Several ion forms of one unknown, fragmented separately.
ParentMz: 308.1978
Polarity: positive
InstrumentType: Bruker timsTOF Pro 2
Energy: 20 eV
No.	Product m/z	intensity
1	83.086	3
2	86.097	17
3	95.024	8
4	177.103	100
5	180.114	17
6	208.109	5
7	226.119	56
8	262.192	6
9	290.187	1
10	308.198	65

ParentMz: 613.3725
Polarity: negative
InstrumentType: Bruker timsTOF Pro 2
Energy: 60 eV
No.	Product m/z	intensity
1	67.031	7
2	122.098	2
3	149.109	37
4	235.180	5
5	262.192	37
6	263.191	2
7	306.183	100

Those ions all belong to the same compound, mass 307.1905 from 308.1978 as [M+H]+; 307.1899 from 613.3725 as [2M-H]-.
formula: C16H25N3O3
fragments: from the [2M-H]- precursor, 306.183 C16H24N3O3-, 262.192 C15H24N3O-, 149.109 C9H13N2-, 67.031 C3H3N2-
smiles: CC(C)(C)C(NC(=O)c1cnn(C2CCCCC2)c1)C(=O)O
